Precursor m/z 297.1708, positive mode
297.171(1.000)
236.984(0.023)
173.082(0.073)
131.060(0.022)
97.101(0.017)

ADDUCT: [M+H]+
FORMULA: C17H20N4O
FRAGMENTS: 173.082 C9H9N4+
SMILES: CC1(C)CCCC1c1nc(Cc2ccc3cn[nH]c3c2)no1
INSTRUMENT: Orbitrap ID-X
COLLISION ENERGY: NCE 20%
